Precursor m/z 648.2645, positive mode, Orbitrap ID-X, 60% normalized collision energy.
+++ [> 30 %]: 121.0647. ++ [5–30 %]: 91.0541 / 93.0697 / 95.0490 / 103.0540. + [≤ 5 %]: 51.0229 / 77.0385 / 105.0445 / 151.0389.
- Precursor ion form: [M+NH4]+
- Formula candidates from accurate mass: C18H41ClF2N10O6S2 (-0.3 ppm), C32H38O13 (-0.9 ppm), C19H43ClN6O13S (+1.5 ppm), C39H41Cl2FS (+2.6 ppm), C24H42ClF2N6O5PS (-3.9 ppm); 427 CHNOPSFCl formulas within 5 ppm
- Formula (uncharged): C32H38O13
- The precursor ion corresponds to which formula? C32H42NO13+
- Can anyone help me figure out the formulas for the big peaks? 151.0389 C8H7O3+, 121.0647 C8H9O+, 103.0540 C8H7+, 95.0490 C6H7O+, 93.0697 C7H9+, 91.0541 C7H7+
- State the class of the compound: Lipids and lipid-like molecules > Prenol lipids > Terpene glycosides
- Classification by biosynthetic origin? Terpenoids / Monoterpenoids
- Connectivity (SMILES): C1(OC2OC=C(C(=O)OCCc3ccc(O)cc3)C(CC(=O)OCCc3ccc(O)cc3)C2=CC)OC(CO)C(O)C(O)C1O
- Genus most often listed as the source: Fraxinus
